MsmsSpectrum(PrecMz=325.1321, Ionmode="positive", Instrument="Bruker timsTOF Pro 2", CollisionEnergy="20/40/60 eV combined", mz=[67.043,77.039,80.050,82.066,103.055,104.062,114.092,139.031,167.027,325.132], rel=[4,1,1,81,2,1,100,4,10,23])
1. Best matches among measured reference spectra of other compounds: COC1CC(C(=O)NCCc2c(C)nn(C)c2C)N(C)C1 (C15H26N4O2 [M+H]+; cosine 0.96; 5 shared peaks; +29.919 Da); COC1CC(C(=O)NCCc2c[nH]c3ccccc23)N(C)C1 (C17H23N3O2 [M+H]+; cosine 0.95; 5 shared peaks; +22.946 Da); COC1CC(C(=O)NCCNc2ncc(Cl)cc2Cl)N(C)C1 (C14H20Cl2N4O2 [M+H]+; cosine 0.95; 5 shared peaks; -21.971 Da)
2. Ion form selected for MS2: [M+H]+
3. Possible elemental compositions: C16H21ClN2O3 (+2.3 ppm), C8H19F3N4O6 (-2.6 ppm), C15H26Cl2O3 (-3.3 ppm), C9H18ClFN8O2 (+7.1 ppm); 49 CHNOPSFCl formulas within 10 ppm
4. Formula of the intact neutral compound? C16H21ClN2O3
5. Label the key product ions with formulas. 167.027 C9H8ClO+; 139.031 C8H8Cl+; 114.092 C6H12NO+; 82.066 C5H8N+; 67.043 C4H5N+
6. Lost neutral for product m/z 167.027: C7H14N2O2
7. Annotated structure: COC1CC(C(=O)NCc2cc(Cl)cc3c2OCC3)N(C)C1
8. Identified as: (2S,4S)-N-[(5-chloro-2,3-dihydro-1-benzofuran-7-yl)methyl]-4-methoxy-1-methylpyrrolidine-2-carboxamide
